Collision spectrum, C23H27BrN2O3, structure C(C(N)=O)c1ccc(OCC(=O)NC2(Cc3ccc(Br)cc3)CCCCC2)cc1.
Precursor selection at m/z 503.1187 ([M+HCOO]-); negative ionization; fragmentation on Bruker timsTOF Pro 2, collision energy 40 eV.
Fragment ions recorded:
[78.9178:296]
[150.0557:1000]
[168.9660:216]
[207.0780:31]
[229.1333:132]
[244.1326:40]
[287.1392:34]
[457.1113:206]
Collision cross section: 208.7
